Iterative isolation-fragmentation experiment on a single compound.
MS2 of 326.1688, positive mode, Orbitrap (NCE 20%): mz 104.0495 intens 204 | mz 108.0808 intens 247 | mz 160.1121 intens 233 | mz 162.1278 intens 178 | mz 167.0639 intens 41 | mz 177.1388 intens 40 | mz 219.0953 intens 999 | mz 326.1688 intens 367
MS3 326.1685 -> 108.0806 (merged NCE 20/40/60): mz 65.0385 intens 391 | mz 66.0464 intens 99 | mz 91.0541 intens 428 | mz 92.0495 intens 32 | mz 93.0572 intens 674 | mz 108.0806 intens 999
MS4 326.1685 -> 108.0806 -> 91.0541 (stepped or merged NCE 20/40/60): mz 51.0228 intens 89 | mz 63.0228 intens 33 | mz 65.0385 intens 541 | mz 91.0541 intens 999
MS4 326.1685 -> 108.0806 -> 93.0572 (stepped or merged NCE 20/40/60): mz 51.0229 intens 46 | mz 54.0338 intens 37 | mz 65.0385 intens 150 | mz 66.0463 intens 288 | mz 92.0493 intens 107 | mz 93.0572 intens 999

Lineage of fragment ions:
C19H24N3S+ -(C12H14N2S)-> C7H10N+ -(H3N)-> C7H7+
C19H24N3S+ -(C12H14N2S)-> C7H10N+ -(CH3)-> C6H7N+
Which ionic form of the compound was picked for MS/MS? [M+H]+. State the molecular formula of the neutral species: C19H23N3S. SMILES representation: CCCCC(=NNC(=S)Nc1cccc(C)c1)c1ccccc1. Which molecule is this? 1-phenyl-1-pentanone N-(3-methylphenyl)thiosemicarbazone.
